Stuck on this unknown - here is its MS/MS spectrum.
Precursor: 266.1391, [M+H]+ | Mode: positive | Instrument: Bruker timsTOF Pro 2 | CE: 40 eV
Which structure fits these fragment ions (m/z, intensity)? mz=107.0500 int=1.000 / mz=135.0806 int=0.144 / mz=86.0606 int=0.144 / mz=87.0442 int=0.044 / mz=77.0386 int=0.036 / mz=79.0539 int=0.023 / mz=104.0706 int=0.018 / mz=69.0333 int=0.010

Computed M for [M+H]+: 266.1391 - 1.0073 = 265.1318
Candidates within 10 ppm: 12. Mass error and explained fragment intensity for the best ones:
C14H19NO4 +1.6 ppm, 100%
C11H20FNO5 -2.7 ppm, 86%
C7H16FN7O3 +7.4 ppm, 97%
C12H16FN5O -7.8 ppm, 100%
Tie-break: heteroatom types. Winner C14H19NO4 (+1.6 ppm, RDBE 6); runner-up C12H16FN5O needs more element kinds.
Fragment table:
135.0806 C9H11O+, loss of C5H9NO3
107.0500 C7H7O+, loss of C7H13NO3; hydroxybenzyl
87.0442 C4H7O2+, loss of C10H13NO2
86.0606 C4H8NO+, loss of C10H12O3
77.0386 C6H5+, loss of C8H15NO4; phenyl
Substructure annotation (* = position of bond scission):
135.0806 *Cc1ccc(OCC)cc1
87.0442 *CCCC(=O)O
77.0386 *c1ccc(*)cc1
Formula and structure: C14H19NO4; N(CCCC(=O)O)C(=O)Cc1ccc(OCC)cc1
